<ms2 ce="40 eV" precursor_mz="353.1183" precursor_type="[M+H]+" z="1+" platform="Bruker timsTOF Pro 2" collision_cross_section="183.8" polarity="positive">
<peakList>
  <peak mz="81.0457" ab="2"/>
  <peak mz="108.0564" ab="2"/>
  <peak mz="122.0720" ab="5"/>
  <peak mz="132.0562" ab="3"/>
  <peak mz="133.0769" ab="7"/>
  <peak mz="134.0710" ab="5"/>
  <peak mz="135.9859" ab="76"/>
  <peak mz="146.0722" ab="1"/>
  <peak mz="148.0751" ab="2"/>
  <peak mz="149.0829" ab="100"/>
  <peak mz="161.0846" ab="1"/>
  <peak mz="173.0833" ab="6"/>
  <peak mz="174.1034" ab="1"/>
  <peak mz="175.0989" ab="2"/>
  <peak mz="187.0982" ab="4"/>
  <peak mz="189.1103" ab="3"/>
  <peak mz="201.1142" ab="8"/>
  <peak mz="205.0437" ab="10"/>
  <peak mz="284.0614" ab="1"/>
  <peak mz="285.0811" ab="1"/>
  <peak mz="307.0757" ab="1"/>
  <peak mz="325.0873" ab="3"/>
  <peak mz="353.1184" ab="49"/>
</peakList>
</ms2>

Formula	C17H16N6OS
Smiles	Cc1cn2nc(NC3CCN(C(=O)c4sccc4C#N)C3)ccc2n1
Name	2-[3-({2-methylimidazo[1,2-b]pyridazin-6-yl}amino)pyrrolidine-1-carbonyl]thiophene-3-carbonitrile
